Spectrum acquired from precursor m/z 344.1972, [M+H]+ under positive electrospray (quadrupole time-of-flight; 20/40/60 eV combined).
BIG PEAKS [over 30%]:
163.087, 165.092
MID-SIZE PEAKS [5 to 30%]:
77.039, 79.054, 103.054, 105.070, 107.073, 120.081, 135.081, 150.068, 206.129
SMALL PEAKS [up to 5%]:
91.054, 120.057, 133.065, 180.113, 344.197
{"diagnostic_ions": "91.054 = benzyl/tropylium, 77.039 = phenyl", "formula": "C19H25N3O3", "rdbe": "9", "smiles": "C(Cc1ccc(C)nc1)NC(=O)NC(C)c1ccc(OC)cc1OC"}
